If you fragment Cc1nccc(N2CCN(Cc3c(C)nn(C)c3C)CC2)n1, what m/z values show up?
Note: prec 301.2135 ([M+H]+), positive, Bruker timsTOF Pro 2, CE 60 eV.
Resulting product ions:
79.029; I=7 = C4H3N2+
81.045; I=9 = C4H5N2+
82.052; I=8 = C4H6N2+
83.060; I=4 = C4H7N2+
93.045; I=9 = C5H5N2+
94.053; I=71 = C5H6N2+
108.068; I=4 = C6H8N2+
109.077; I=14 = C6H9N2+
122.071; I=31 = C6H8N3+
123.079; I=25 = C6H9N3+
123.092; I=100 = C7H11N2+
124.090; I=21
134.071; I=4 = C7H8N3+
136.087; I=33 = C7H10N3+
150.104; I=13 = C8H12N3+
177.113; I=8 = C9H13N4+
Ion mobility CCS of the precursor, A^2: 181.9
